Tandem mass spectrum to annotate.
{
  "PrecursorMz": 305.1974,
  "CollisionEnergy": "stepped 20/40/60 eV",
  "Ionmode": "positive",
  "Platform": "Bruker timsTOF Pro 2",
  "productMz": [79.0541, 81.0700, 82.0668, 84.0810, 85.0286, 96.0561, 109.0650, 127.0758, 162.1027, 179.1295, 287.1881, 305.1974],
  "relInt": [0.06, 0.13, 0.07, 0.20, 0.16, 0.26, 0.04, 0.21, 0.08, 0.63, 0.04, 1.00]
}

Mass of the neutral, [M+H]+ basis: 305.1974 - 1.0073 = 304.1901 Da
Mass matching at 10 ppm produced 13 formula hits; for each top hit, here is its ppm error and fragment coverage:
C16H24N4O2 +0.6 ppm, 100%
C14H29N2O3P -4.8 ppm, 100%
C9H21FN10O +5.7 ppm, 96%
Fragment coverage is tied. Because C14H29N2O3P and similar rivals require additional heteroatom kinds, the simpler C16H24N4O2 is chosen (+0.6 ppm; RDBE 7).
Observed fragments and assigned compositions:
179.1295 C9H15N4+, loss of C7H10O2
162.1027 C9H12N3+, loss of C7H13NO2
127.0758 C7H11O2+, loss of C9H14N4
96.0561 C4H6N3+, loss of C12H19NO2
85.0286 C4H5O2+, loss of C12H20N4
84.0810 C5H10N+, loss of C11H15N3O2; tetrahydropyridinium (piperidine type)
82.0668 C5H8N+, loss of C11H17N3O2
81.0700 C6H9+, loss of C10H16N4O2
79.0541 C6H7+, loss of C10H18N4O2
For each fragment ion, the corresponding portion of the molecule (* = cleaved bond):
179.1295 *N1CCC(Nc2cccnn2)CC1
162.1027 *CCC(CC*)Nc1cccnn1
127.0758 *C(=O)CCC1CCCO1
96.0561 *Nc1cccnn1
Record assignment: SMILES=O1CCCC1CCC(=O)N1CCC(Nc2cccnn2)CC1; formula=C16H24N4O2
